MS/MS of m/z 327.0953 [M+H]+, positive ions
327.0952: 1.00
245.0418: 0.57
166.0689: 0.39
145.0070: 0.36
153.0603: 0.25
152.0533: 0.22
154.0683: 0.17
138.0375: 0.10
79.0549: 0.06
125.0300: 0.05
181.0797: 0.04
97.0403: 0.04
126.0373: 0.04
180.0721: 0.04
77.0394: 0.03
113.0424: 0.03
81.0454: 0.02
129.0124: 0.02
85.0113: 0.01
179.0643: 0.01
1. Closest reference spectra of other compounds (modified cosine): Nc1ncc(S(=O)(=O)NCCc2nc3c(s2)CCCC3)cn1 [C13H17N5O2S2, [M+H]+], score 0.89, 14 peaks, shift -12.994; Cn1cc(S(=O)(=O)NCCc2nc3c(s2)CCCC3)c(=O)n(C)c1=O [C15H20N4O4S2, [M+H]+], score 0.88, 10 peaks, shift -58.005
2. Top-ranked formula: C13H18N4O2S2
3. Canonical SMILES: Cn1cc(S(=O)(=O)NCCc2nc3c(s2)CCCC3)cn1
4. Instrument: Bruker timsTOF Pro 2
5. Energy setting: 20/40/60 eV combined
6. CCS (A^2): 174.2
